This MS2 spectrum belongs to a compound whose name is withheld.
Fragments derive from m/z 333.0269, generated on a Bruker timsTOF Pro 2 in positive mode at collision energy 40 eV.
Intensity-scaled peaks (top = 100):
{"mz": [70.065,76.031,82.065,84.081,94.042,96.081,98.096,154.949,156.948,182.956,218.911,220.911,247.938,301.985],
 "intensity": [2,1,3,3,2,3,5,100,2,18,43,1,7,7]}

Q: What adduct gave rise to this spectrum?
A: [M+H]+
Q: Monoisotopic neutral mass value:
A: 332.0194
Q: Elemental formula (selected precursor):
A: C12H18BrN2O2S+
Q: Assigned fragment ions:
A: 247.938 C7H7BrNO2S+, 218.911 C6H4BrO2S+, 154.949 C6H4Br+
Q: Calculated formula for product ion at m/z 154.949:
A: C6H4Br+
Q: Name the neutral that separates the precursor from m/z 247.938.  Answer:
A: C5H11N
Q: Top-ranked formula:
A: C12H17BrN2O2S
Q: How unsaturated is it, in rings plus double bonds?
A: 5
Q: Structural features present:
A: secondary amine, sulfonamide, benzene ring, pyrrolidine, aryl bromide
Q: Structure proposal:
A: CNCC1CCCN1S(=O)(=O)c1ccccc1Br
Q: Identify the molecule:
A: {[1-(2-bromobenzenesulfonyl)pyrrolidin-2-yl]methyl}(methyl)amine
